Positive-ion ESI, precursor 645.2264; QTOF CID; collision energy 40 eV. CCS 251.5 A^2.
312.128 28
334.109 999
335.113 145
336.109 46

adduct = [2M+Na]+
formula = C15H21NO4S
